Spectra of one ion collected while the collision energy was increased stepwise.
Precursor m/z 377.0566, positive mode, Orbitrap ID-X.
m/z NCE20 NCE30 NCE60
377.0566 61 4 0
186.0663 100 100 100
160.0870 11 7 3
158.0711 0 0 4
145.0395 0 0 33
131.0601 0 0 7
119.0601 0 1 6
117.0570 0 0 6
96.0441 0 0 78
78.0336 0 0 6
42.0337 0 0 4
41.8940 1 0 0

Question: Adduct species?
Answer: [M+H]+
Question: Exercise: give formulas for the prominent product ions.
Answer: 186.0663 C10H8N3O+, 160.0870 C9H10N3+
Question: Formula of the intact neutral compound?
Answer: C17H14Cl2N4O2
Question: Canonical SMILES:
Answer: COc1c(Cl)cc(NC(=O)c2cnn(-c3ccccn3)c2C)cc1Cl
